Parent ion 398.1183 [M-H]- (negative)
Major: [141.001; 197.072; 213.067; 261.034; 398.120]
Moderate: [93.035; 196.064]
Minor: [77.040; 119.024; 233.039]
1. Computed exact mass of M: 399.1253
2. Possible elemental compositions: C20H21N3O4S (+0.7 ppm), C12H22F5N3O4S (+1.1 ppm), C14H24Cl2FN5O3 (+3.9 ppm), C11H20F3N9S2 (+5.2 ppm), C22H19F2NO4 (-6.6 ppm); 145 CHNOPSFCl formulas within 10 ppm
3. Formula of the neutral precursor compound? C20H21N3O4S
4. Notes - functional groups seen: amide, alcohol, sulfonamide, benzene ring, pyridine, pyrrolidine
5. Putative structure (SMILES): O=C(Nc1ccccn1)c1ccc(S(=O)(=O)N2CC3CC4CC3C2C4O)cc1
6. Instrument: Bruker timsTOF Pro 2
7. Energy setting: 40 eV
8. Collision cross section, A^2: 200.9
